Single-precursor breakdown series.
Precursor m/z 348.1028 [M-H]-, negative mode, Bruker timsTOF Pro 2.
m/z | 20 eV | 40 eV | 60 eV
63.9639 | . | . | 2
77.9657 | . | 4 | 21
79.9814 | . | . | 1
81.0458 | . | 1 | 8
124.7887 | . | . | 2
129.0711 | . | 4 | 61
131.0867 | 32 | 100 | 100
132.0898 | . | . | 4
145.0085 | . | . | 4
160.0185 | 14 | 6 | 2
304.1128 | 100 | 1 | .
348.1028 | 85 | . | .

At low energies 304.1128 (C15H18N3O2S-) dominates the spectrum; 131.0867 (C10H11-) does so at high energies.
1. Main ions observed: 304.1128 C15H18N3O2S-; 160.0185 C4H6N3O2S-; 131.0867 C10H11-; 129.0711 C10H9-; 77.9657 NO2S-
2. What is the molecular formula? C16H19N3O4S
3. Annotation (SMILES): Cc1cccc(C2CN(S(=O)(=O)c3cnn(C)c3)CC2C(=O)O)c1
